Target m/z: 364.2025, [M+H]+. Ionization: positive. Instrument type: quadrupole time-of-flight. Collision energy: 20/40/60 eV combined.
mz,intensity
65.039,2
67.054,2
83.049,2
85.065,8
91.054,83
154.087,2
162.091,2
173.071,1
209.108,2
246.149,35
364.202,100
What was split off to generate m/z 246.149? C7H6N2
Notable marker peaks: 91.054 = benzyl/tropylium
What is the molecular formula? C22H25N3O2
What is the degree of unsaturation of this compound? 12
Identify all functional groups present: amide, benzene ring, imidazole
Resolved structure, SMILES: O=C(CCn1cnc2ccccc21)N(Cc1ccccc1)CC1CCCO1
What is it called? 3-(1H-1,3-benzodiazol-1-yl)-N-benzyl-N-[(oxolan-2-yl)methyl]propanamide
